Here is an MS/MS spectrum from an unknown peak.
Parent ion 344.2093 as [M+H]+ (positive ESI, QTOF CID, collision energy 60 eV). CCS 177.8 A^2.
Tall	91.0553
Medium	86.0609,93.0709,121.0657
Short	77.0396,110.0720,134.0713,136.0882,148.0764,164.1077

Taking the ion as [M+H]+, the neutral mass is 344.2093 - 1.0073 = 343.2020 Da.
Neutral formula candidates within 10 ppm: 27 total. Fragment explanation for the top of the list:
C15H26FN5O3 +0.2 ppm, 100%
C16H30N3O3P -1.3 ppm, 100%
C18H25N5O2 +3.5 ppm, 100%
Tie-break: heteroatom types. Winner C18H25N5O2 (+3.5 ppm, RDBE 9); runner-up C15H26FN5O3 needs more element kinds.
Fragment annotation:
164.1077 C10H14NO+, loss of C8H12N4O
148.0764 C9H10NO+, loss of C9H16N4O
121.0657 C8H9O+, loss of C10H17N5O
93.0709 C7H9+, loss of C11H17N5O2
91.0553 C7H7+, loss of C11H19N5O2; benzyl/tropylium
86.0609 C4H8NO+, loss of C14H18N4O
77.0396 C6H5+, loss of C12H21N5O2; phenyl
Which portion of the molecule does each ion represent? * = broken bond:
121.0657 *COc1ccccc1C*
93.0709 *Cc1ccccc1*
91.0553 *Cc1ccccc1*
86.0609 *CC(=O)N(C)C
Spectrum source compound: Cc1nnc2n1CC(NCc1ccccc1OCC(=O)N(C)C)CC2, C18H25N5O2.
